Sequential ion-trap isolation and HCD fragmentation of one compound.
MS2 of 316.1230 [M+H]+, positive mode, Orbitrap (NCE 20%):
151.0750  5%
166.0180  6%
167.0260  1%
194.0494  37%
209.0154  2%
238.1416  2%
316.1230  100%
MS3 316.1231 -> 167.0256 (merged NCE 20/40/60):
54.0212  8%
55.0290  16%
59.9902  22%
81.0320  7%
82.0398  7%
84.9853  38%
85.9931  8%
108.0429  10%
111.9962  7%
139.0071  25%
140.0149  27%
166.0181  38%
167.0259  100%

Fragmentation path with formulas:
C15H18N5OS+ -(C10H13O)-> C5H5N5S+
{"formula": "C15H17N5OS", "smiles": "Cc1ccc(OCCSc2nc3ncnc(N)c3[nH]2)cc1C"}
